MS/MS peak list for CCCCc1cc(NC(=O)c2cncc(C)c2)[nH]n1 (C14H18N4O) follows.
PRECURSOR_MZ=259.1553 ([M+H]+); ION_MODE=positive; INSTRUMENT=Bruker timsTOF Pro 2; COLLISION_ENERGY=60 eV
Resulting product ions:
{"data": [[65.0388,33],[66.0337,3,"C4H4N+"],[78.0343,10,"C5H4N+"],[79.0298,5,"C4H3N2+"],[80.0373,6,"C4H4N2+"],[82.0395,2,"C3H4N3+"],[92.0498,100,"C6H6N+"],[94.0656,25,"C6H8N+"],[110.0356,10,"C4H4N3O+"],[119.0614,10,"C7H7N2+"],[120.0451,4,"C7H6NO+"],[122.0353,6,"C5H4N3O+"],[123.0429,6,"C5H5N3O+"],[143.0612,2],[169.0768,2],[198.0903,8],[211.0981,6,"C12H11N4+"]]}
